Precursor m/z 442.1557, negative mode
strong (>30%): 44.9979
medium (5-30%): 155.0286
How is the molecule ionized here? [M+HCOO]-. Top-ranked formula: C20H23N5O2S. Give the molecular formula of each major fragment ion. 155.0286 C6H7N2OS-. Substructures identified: urea; benzene ring; piperidine; thiophene. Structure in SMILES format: c1(C2CCCN(C(=O)NCc3cccs3)C2)nn(C)c(=O)n1-c1ccccc1. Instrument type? Orbitrap ID-X. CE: 20% (normalized).
